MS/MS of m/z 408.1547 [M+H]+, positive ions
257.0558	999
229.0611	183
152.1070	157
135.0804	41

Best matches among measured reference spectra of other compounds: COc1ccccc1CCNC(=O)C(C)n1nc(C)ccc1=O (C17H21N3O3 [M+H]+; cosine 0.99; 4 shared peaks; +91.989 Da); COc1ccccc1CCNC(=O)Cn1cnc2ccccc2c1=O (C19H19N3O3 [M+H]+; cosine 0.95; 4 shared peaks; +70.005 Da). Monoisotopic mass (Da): 407.1481. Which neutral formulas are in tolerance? C22H21N3O5 (-1.7 ppm), C12H25ClF3N7OS (-1.9 ppm), C15H18FN9O4 (+2.1 ppm), C15H27ClN5O4P (-3.7 ppm), C14H28ClF2N3O4S (+4.2 ppm); 74 CHNOPSFCl formulas within 5 ppm. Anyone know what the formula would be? C22H21N3O5. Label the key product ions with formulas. 257.0558 C13H9N2O4+; 229.0611 C12H9N2O3+; 152.1070 C9H14NO+; 135.0804 C9H11O+. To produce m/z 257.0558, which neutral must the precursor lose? C9H13NO. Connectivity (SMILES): COc1ccccc1CCNC(=O)Cn1nc(-c2ccc3c(c2)OCO3)ccc1=O. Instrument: Orbitrap ID-X. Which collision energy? NCE 20%.
